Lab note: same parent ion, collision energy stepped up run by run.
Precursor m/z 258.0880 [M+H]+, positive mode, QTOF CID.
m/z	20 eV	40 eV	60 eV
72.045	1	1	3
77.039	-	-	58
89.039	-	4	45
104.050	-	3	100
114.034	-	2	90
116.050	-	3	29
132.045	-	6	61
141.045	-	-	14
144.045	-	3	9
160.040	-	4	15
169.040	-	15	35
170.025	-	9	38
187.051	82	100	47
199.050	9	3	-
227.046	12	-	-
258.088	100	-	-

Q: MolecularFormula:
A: C13H11N3O3
Q: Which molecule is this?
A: N-methyl-2-{6-oxo-8-oxa-3,5-diazatricyclo[7.4.0.0,2,7]trideca-1(9),2(7),3,10,12-pentaen-5-yl}acetamide
Q: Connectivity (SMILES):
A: CNC(=O)Cn1cnc2c(oc3ccccc32)c1=O
